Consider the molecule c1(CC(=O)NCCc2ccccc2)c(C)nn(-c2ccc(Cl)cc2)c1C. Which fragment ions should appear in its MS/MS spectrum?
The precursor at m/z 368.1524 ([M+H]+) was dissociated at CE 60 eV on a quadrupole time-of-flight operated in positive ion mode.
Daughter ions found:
strong (>30%): 219.069 [C12H12ClN2+] 143.074 [C10H9N+] 178.043 105.070 [C8H9+] 152.027
medium (5-30%): 183.092 [C12H11N2+] 77.039 [C6H5+]
CCS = 194.3
